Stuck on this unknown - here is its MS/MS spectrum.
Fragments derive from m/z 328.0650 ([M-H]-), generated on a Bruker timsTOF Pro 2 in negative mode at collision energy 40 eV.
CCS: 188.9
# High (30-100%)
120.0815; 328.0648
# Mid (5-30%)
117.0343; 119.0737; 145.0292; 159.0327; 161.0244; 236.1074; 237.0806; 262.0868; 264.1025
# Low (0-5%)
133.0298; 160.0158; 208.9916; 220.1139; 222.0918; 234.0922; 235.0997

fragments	120.0815 C8H10N-, 119.0737 C8H9N-, 117.0343 C8H5O-
formula	C17H15NO4S
groups	aniline nitrogen, sulfonamide, benzene ring
smiles	c1cc(=O)oc2ccc(S(=O)(=O)Nc3cc(C)cc(C)c3)cc12
